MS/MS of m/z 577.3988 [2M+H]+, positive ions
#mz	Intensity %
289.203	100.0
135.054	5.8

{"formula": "C16H24N4O", "fragments": "289.203 C16H25N4O+, 135.054 C7H7N2O+", "smiles": "CC1CC2(CCNCC2)CN1C(=O)c1c[nH]c(C2CC2)n1", "instrument": "Bruker timsTOF Pro 2", "collision_energy": "stepped 20/40/60 eV", "ccs": "256.6"}
